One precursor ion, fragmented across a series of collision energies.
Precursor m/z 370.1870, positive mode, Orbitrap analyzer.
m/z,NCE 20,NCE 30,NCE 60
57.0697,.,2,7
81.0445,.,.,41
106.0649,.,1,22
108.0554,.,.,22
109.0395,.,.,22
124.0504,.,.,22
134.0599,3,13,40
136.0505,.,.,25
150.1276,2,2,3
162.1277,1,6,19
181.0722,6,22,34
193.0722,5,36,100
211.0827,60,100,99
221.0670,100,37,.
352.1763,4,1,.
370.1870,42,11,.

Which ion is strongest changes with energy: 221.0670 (C9H9N4O3+) at the low end, 193.0722 (C8H9N4O2+) at the high end.
State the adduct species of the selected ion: [M+H]+. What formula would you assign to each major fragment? 221.0670 C9H9N4O3+; 193.0722 C8H9N4O2+; 181.0722 C7H9N4O2+; 162.1277 C11H16N+; 134.0599 C8H8NO+; 106.0649 C7H8N+. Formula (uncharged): C19H23N5O3. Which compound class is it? Purines and purine derivatives. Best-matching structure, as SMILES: CCC(C)c1ccc(NC(=O)Cn2cnc3c2c(=O)n(C)c(=O)n3C)cc1.
